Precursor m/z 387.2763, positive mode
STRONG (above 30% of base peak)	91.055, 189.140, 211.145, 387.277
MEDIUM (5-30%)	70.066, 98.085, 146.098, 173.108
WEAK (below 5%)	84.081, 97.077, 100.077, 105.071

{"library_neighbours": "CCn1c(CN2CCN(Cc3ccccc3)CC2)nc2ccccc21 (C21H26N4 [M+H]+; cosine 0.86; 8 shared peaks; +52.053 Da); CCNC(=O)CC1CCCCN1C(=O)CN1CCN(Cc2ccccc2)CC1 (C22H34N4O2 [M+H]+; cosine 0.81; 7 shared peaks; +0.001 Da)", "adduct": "[M+H]+", "formula": "C22H34N4O2", "smiles": "C1CCC(CN2CCOCC2)N1C(=O)CN1CCN(Cc2ccccc2)CC1", "instrument": "Bruker timsTOF Pro 2", "collision_energy": "20/40/60 eV combined", "ccs": "203.3"}
